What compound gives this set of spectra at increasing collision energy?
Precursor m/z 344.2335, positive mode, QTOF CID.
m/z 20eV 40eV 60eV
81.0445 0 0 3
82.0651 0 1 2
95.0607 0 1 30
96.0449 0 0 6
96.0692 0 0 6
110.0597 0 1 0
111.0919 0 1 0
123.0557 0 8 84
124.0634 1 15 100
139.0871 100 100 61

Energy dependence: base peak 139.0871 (C7H11N2O+) at low CE -> 124.0634 (C6H8N2O+) at high CE.
Adduct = [M+H]+
Formula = C20H29N3O2
Smiles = COc1c(CN2CCC(OCc3ccccc3C)CC2)c(C)nn1C
Name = 1-[(5-methoxy-1,3-dimethyl-1H-pyrazol-4-yl)methyl]-4-[(2-methylphenyl)methoxy]piperidine
